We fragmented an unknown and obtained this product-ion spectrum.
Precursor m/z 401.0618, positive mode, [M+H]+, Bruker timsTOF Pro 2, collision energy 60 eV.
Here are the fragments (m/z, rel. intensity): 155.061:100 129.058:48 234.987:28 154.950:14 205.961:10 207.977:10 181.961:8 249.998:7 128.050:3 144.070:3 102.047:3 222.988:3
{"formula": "C18H17BrN4O2", "name": "N-{[1-(4-bromophenyl)-1H-pyrazol-4-yl]methyl}-4,5,6,7-tetrahydro-2,1-benzoxazole-3-carboxamide", "smiles": "O=C(NCc1cnn(-c2ccc(Br)cc2)c1)c1onc2c1CCCC2"}
